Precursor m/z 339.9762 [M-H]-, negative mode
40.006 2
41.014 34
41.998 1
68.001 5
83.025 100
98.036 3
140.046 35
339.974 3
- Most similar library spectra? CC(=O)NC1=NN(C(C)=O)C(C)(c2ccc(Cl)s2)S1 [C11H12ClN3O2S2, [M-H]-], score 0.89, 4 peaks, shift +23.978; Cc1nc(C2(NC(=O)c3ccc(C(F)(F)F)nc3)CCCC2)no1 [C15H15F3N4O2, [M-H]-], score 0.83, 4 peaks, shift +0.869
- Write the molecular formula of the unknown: C12H12BrN3O2S
- Neutral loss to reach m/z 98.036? C9H7BrOS
- Which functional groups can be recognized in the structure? amide, thioether, benzene ring, aryl bromide
- Which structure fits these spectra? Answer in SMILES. CC(=O)NC1=NN(C(C)=O)C(c2ccc(Br)cc2)S1
- Instrument: Orbitrap ID-X, MSn scans merged into one pseudo-MS2
- Energy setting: NCE 15/20/40/60 merged
